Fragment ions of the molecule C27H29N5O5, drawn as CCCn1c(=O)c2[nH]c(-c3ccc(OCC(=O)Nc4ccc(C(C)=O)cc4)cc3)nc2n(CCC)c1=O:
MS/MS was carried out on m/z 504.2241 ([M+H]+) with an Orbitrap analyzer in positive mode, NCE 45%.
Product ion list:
(69.0443,17)
(97.0756,34)
(106.0647,38)
(125.0705,92)
(168.0762,17)
(201.0530,22)
(202.0608,26)
(214.0606,16)
(225.0894,16)
(244.0592,36)
(286.1064,20)
(377.1248,100)
(391.1766,21)
(401.1616,19)
(419.1719,34)
(462.1766,19)
